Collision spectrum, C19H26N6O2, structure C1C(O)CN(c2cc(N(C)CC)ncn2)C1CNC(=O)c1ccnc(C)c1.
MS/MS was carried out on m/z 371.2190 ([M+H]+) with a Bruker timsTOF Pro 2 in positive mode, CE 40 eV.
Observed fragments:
235.1559 [1.00] [C12H19N4O+]
217.1454 [0.70] [C12H17N4+]
371.2191 [0.48] [C19H27N6O2+]
195.1245 [0.28] [C9H15N4O+]
120.0452 [0.22] [C7H6NO+]
153.1141 [0.19] [C7H13N4+]
353.2084 [0.17] [C19H25N6O+]
CCS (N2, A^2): 198.3
